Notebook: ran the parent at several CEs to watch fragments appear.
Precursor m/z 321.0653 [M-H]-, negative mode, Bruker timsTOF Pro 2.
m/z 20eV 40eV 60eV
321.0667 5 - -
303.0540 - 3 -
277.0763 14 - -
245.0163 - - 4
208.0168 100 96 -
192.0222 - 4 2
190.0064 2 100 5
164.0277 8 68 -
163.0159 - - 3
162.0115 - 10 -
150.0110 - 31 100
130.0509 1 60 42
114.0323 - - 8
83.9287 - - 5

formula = C15H15ClN2O4
smiles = O=C(O)C1COCCN1C(=O)Cn1ccc2ccc(Cl)cc21
name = 4-[2-(6-chloro-1H-indol-1-yl)acetyl]morpholine-3-carboxylic acid
